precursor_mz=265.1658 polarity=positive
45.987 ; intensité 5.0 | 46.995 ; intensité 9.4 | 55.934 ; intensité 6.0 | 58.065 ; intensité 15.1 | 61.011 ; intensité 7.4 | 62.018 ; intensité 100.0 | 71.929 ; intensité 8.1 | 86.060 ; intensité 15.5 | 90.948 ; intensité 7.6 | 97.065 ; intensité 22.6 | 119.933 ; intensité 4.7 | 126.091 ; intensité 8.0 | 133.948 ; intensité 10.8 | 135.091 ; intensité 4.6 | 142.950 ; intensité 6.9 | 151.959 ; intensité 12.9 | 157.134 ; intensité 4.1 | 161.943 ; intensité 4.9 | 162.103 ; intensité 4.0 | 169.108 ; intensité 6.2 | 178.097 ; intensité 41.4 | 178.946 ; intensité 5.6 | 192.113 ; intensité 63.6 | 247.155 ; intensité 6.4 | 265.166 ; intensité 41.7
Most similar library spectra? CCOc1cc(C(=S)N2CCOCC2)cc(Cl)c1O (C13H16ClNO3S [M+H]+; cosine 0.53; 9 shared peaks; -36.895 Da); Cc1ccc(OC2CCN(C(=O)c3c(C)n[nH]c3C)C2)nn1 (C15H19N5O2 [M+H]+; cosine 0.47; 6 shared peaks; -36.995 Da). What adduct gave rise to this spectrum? [M+H]+. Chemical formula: C13H20N4O2. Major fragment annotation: 192.113 C10H14N3O+, 178.097 C9H12N3O+, 97.065 C6H9O+. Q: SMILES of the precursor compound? CN(C)C(=O)Cn1cc(NC(=O)C2CC2(C)C)cn1. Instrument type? Orbitrap ID-X. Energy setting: 30% (normalized).
